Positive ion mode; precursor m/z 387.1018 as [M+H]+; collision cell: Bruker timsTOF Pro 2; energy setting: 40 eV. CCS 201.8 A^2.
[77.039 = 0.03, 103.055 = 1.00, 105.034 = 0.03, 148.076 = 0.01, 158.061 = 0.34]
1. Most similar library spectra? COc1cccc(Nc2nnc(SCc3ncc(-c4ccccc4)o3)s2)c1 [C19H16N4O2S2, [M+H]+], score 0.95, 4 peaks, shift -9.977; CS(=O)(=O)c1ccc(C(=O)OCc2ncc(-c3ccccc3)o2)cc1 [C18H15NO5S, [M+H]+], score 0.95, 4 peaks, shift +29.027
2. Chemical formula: C19H18N2O5S
3. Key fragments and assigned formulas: 158.061 C10H8NO+; 105.034 C7H5O+
4. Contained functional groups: ester, sulfonamide, benzene ring
5. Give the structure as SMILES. c1ccccc1-c1cnc(COC(=O)c2ccc(S(=O)(=O)N(C)C)cc2)o1
